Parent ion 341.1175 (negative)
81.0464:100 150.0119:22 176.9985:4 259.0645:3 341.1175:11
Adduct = [M-H]-
Formula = C18H19ClN4O
Fragments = 259.0645 C14H12ClN2O-; 150.0119 C8H5ClN-; 81.0464 C4H5N2-
Rdbe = 11
Name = 6-chloro-3-{2-[(4-methyl-1H-pyrazol-1-yl)methyl]pyrrolidine-1-carbonyl}-1H-indole
Smiles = Cc1cnn(CC2CCCN2C(=O)c2c[nH]c3cc(Cl)ccc23)c1
Instrument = Bruker timsTOF Pro 2
Collision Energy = 40 eV
Ccs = 182.4
